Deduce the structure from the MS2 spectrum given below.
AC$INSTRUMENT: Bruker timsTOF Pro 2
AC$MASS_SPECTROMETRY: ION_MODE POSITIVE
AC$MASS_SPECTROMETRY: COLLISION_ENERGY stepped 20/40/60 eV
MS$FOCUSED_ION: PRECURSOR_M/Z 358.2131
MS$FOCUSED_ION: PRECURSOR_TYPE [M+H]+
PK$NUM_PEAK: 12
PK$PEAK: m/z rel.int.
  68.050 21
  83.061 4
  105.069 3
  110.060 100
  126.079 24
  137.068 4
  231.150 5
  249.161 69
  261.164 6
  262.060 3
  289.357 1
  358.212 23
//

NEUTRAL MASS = 357.2052
PRECURSOR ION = C20H28N3O3+
FORMULA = C20H27N3O3
GROUPS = amide; tertiary amine; benzene ring; piperazine
SMILES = Cc1cccc(OCC(=O)N2CCN(Cc3c(C)noc3C)CC2)c1C
